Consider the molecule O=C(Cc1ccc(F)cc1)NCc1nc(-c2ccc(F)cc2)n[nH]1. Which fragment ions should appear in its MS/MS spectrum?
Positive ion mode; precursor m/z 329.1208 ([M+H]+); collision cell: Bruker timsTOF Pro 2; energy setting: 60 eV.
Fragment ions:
LARGE (30-100%): 109.045 [C7H6F+]	122.041 | MEDIUM (5-30%): 83.029	95.030 [C6H4F+]	176.062 [C9H7FN3+] | SMALL (0-5%): 121.046	164.062
CCS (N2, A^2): 179.5
